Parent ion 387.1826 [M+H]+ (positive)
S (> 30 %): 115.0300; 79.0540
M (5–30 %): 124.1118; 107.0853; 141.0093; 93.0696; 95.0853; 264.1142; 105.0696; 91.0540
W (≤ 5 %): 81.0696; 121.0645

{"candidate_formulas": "C20H23FN4O3 (-0.2 ppm), C19H30O6S (-2.6 ppm), C18H23ClN8 (+4.9 ppm); 48 CHNOPSFCl formulas within 5 ppm", "formula": "C20H23FN4O3", "groups": "methoxy, urea, benzene ring, pyrrolidine, pyrimidine, aryl fluoride", "smiles": "COc1cccc(NC(=O)N2CC3CCCC3(COc3ncc(F)cn3)C2)c1", "instrument": "Orbitrap ID-X", "collision_energy": "60% (normalized)"}
